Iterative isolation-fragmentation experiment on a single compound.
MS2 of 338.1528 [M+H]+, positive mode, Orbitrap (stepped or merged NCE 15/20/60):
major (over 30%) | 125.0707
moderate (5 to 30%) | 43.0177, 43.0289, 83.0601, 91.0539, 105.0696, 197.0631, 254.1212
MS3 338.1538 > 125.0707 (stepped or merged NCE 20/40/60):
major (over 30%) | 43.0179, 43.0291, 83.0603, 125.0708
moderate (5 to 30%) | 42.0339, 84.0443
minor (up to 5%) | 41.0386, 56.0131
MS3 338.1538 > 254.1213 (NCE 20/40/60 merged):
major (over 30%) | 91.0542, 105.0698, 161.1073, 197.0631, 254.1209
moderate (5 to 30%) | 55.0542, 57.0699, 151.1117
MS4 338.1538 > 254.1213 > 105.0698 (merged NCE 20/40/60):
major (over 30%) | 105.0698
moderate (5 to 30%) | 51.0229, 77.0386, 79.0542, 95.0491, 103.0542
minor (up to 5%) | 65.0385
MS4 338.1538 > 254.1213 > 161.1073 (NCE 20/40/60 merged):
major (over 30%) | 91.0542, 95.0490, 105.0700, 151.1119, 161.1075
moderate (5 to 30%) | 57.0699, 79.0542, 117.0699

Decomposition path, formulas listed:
C16H24N3O3S+ -(C10H15NO2S)-> C6H9N2O+
C16H24N3O3S+ -(C3H4N2O)-> C13H20NO2S+
FORMULA: C16H23N3O3S
SMILES: c1(C(C)(C)C)ccc(S(=O)(=O)NC(C)(C)c2noc(C)n2)cc1
